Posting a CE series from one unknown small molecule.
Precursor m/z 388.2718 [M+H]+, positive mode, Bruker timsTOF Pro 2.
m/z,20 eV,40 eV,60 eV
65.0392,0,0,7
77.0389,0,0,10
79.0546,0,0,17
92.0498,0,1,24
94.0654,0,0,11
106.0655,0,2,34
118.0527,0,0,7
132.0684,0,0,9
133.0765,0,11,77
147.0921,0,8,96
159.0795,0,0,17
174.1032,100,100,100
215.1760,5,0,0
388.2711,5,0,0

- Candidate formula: C21H33N5O2
- What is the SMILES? CCOC1CC(CNC(C)c2cnc3cc(C)nn3c2C)(N2CCOCC2)C1
- Compound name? (1-{2,7-dimethylpyrazolo[1,5-a]pyrimidin-6-yl}ethyl)({[3-ethoxy-1-(morpholin-4-yl)cyclobutyl]methyl})amine
